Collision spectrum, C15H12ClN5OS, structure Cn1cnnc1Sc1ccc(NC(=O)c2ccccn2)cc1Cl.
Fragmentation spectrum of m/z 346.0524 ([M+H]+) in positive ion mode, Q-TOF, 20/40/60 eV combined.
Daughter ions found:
78.035[41];106.030[10];148.994[5];183.963[10];188.028[4];203.038[3];231.034[7];267.011[23];310.076[3];328.043[3];346.053[100]
